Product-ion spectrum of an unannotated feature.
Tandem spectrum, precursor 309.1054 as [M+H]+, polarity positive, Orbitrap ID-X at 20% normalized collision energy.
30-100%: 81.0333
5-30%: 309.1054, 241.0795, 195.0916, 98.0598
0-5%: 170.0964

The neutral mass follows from [M+H]+ as 309.1054 - 1.0073 = 308.0981 Da.
Candidates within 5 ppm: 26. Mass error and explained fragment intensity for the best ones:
C10H12N8O4 -0.1 ppm, 90%
C8H14F2N8OS +0.6 ppm, 100%
C18H16N2OS -0.7 ppm, 100%
C15H14F2N2O3 +2.8 ppm, 96%
C15H17FN2O2S -4.4 ppm, 100%
Tied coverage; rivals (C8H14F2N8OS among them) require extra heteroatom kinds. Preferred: C18H16N2OS, -0.7 ppm, RDBE 12.
The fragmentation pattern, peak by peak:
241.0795 C14H13N2S+, loss of C4H4O
170.0964 C12H12N+, loss of C6H5NOS
98.0598 C5H8NO+, loss of C13H9NS
81.0333 C5H5O+, loss of C13H12N2S
Assign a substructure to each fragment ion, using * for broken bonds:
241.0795 *CNC(=S)Nc1ccc(-c2ccccc2)cc1
170.0964 *Nc1ccc(-c2ccccc2)cc1
98.0598 *NCc1ccco1
81.0333 *Cc1ccco1
Record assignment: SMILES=S=C(NCc1ccco1)Nc1ccc(-c2ccccc2)cc1; formula=C18H16N2OS
